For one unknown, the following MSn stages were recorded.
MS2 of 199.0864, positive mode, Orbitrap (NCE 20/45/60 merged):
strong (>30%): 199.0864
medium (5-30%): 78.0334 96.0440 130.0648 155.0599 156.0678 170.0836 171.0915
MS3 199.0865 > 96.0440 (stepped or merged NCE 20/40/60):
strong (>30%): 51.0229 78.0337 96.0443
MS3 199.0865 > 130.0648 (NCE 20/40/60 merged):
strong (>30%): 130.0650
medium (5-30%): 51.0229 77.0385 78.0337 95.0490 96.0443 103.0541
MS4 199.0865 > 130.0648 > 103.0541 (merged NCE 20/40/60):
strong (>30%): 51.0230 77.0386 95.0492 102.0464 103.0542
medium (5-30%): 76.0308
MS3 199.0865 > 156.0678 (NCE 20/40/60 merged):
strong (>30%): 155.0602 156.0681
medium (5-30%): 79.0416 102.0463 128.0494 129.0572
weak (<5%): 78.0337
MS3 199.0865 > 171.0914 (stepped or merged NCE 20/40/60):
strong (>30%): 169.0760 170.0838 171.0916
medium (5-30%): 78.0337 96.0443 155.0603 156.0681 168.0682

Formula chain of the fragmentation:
C12H11N2O+ -(C7H5N)-> C5H6NO+
C12H11N2O+ -(C2H3O)-> C10H8N2+
C12H11N2O+ -(CO)-> C11H11N2+
{"adduct": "[M+H-H2O]+", "formula": "C12H12N2O2", "smiles": "Cc1cc(C(=O)O)c(C)n1-c1ccccn1", "name": "2,5-dimethyl-1-(pyridin-2-yl)-1H-pyrrole-3-carboxylic acid"}
